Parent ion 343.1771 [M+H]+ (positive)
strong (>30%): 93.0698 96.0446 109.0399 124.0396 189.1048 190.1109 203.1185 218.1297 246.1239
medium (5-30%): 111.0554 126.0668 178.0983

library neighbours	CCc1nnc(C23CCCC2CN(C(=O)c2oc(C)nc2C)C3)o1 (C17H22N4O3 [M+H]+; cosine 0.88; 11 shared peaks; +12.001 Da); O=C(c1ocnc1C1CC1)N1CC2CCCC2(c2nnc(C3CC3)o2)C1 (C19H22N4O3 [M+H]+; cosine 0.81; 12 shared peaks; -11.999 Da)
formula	C18H22N4O3
rdbe	10
smiles	Cc1nc(C)c(C(=O)N2CC3CCCC3(c3nnc(C4CC4)o3)C2)o1
instrument	Bruker timsTOF Pro 2
collision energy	40 eV
ccs	183.4
